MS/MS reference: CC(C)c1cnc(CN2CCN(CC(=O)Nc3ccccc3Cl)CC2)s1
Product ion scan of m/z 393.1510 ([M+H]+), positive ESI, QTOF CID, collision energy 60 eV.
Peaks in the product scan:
#mass/charge | Abundance | label
77.0392 | 90 | C6H5+
79.0545 | 134 | C6H7+
83.0614 | 201 | C4H7N2+
97.0763 | 236 | C5H9N2+
98.0844 | 1000 | C5H10N2+
111.0923 | 428 | C6H11N2+
113.0423 | 184 | 
140.0270 | 171 | 
CCS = 199.0
